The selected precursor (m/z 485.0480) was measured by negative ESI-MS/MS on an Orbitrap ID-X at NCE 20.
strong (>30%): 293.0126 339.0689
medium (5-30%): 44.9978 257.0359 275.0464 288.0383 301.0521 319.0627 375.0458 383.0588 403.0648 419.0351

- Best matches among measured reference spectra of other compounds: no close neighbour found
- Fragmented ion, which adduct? [M+HCOO]-
- Possible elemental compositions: C18H12ClF3N4O4 (-0.3 ppm), C13H11F2N10O2PS (+1.2 ppm), C18H18Cl2F4N2S (-1.3 ppm), C18H14F2N2O7S (+1.9 ppm), C13H21Cl2F2N2O6P (+3.6 ppm); 187 CHNOPSFCl formulas within 5 ppm
- Elemental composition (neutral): C18H12ClF3N4O4
- Annotate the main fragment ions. 403.0648 C18H10F3N4O4-; 383.0588 C18H9F2N4O4-; 375.0458 C17H10ClF2N4O2-
- Proposed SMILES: Nc1nc(-n2cc(C(=O)O)c(=O)c3cc(F)c(N4CC(O)C4)c(Cl)c32)c(F)cc1F
- Name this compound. Delafloxacin
